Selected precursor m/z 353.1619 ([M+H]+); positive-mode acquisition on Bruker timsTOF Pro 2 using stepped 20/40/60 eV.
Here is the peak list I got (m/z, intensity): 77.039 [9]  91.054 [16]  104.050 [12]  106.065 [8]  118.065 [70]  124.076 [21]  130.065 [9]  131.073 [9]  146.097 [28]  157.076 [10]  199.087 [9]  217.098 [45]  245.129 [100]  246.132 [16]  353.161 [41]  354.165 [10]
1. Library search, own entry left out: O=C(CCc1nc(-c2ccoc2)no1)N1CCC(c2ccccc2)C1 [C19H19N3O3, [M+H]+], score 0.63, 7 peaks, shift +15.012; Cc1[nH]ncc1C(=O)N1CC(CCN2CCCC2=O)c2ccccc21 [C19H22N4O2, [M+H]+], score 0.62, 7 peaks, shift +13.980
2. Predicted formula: C19H20N4O3
3. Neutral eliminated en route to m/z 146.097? C9H9N3O3
4. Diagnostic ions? 77.039 = phenyl
5. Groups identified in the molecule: amide, aniline nitrogen, benzene ring, pyrrolidine, furan
6. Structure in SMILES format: C1(Nc2ccccc2)CCN(C(=O)CCc2nc(-c3ccco3)no2)C1
7. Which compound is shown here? 3-[3-(furan-2-yl)-1,2,4-oxadiazol-5-yl]-1-[3-(phenylamino)pyrrolidin-1-yl]propan-1-one
